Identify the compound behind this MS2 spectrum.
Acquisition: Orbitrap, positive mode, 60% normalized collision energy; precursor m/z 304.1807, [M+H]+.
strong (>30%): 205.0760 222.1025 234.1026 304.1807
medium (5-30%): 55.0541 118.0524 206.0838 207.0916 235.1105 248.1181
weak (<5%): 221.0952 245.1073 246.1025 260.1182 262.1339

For [M+H]+ the neutral molecule weighs 304.1807 - 1.0073 = 303.1734.
Mass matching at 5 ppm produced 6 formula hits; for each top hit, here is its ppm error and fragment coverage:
C12H22F5N3 +0.1 ppm, 94%
C20H21N3 -0.4 ppm, 100%
C10H19F2N9 +0.9 ppm, 92%
Assigned: C20H21N3; ppm error -0.4; rings + double bonds 12.
Going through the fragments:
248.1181 C16H14N3+, loss of C4H8
234.1026 C15H12N3+, loss of C5H10
222.1025 C14H12N3+, loss of C6H10
207.0916 C14H11N2+, loss of C6H11N
206.0838 C14H10N2+, loss of C6H12N
205.0760 C14H9N2+, loss of C6H13N
55.0541 C4H7+, loss of C16H15N3
Fragmentation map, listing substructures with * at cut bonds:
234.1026 *CN(*)c1nc(-c2ccccc2)nc2ccccc12
222.1025 *N(*)c1nc(-c2ccccc2)nc2ccccc12
207.0916 *c1nc(-c2ccccc2)nc2ccccc12
206.0838 *c1nc(-c2ccccc2)nc2ccccc12
Identification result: 4-(2-methylpiperidin-1-yl)-2-phenylquinazoline (C20H21N3) with SMILES CC1CCCCN1c1nc(-c2ccccc2)nc2ccccc12.
